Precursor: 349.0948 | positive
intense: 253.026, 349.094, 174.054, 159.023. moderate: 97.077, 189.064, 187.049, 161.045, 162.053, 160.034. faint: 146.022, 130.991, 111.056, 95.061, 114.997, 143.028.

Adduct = [M+H]+
Formula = C13H15F3N4O2S
Smiles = CCn1cc(S(=O)(=O)NCCc2cc(C(F)(F)F)ccn2)cn1
Instrument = Bruker timsTOF Pro 2
Collision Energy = stepped 20/40/60 eV
Ccs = 176.1
